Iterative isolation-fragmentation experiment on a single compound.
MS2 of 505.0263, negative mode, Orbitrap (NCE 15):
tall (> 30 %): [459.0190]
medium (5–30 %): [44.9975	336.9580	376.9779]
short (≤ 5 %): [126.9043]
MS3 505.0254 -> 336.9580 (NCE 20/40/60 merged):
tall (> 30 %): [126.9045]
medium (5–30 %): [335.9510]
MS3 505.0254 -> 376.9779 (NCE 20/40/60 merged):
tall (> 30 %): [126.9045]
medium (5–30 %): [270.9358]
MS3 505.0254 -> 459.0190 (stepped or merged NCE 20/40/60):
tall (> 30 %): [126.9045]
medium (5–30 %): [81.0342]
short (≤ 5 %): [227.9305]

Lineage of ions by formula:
C21H18IN2O5- -(C6H8O3)-> C15H10IN2O2-
C21H18IN2O5- -(CH2O2)-> C20H16IN2O3-
Ion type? [M+HCOO]-. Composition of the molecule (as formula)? C20H17IN2O3. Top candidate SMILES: c1cc(N2C(=O)c3cc(I)ccc3NC2c2ccc(C)o2)ccc1OC.
